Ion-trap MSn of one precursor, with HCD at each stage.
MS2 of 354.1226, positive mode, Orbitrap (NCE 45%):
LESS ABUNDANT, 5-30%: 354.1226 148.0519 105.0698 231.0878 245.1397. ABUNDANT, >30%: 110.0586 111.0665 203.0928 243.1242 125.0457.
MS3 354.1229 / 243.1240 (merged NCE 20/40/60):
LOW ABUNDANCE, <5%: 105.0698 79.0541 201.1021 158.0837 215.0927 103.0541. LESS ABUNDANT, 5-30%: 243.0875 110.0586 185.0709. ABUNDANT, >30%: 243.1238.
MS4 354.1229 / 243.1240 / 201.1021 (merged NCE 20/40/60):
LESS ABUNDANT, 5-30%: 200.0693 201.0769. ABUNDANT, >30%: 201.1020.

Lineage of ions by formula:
C14H20N5O4S+, minus CH5NO3S gives C13H15N4O+, minus CH2N2 gives C12H13N2O+
Q: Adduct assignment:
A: [M+H]+
Q: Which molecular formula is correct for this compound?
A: C14H19N5O4S
Q: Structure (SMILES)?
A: COc1cc(C(C)C)c(Oc2cnc(N)nc2N)cc1S(N)(=O)=O
Q: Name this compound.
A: Gefapixant
